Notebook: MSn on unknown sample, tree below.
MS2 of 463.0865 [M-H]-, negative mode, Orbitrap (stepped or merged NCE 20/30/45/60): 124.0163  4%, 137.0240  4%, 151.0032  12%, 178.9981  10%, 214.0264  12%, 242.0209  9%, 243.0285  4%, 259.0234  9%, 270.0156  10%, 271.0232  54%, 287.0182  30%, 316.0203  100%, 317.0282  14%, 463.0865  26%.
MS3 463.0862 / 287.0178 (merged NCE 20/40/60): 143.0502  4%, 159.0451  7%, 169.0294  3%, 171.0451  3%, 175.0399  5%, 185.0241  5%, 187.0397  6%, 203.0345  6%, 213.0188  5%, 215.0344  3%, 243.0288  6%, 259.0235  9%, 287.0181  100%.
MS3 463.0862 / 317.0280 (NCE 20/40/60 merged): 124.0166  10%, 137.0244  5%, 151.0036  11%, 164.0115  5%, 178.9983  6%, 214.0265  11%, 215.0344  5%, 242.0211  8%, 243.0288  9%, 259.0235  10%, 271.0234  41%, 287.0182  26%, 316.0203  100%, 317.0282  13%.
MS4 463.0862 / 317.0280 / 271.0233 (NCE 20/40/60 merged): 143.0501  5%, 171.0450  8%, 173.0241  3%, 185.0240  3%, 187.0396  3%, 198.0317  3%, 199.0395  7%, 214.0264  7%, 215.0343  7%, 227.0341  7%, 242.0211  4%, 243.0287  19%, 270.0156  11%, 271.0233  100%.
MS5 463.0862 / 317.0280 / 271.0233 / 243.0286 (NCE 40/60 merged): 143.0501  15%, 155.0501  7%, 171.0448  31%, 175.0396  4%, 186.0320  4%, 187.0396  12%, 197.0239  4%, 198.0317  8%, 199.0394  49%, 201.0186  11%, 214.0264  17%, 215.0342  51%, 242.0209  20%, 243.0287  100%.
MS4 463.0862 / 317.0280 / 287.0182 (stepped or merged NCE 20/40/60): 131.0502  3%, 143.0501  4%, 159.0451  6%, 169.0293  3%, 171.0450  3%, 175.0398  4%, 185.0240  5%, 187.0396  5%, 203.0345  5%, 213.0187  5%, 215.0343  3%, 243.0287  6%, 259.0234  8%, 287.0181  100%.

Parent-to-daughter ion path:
C21H19O12-, minus C7H12O5 gives C14H7O7-
C21H19O12-, minus C6H10O4 gives C15H9O8-, minus CH2O2 gives C14H7O6-, minus CO gives C13H7O5-
C21H19O12-, minus C6H10O4 gives C15H9O8-, minus CH2O gives C14H7O7-
Give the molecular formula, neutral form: C21H20O12
Into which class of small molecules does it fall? Phenylpropanoids and polyketides > Flavonoids > Flavonoid glycosides
Proposed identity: Myricitrin
Tentative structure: CC1OC(Oc2c(-c3cc(O)c(O)c(O)c3)oc3cc(O)cc(O)c3c2=O)C(O)C(O)C1O
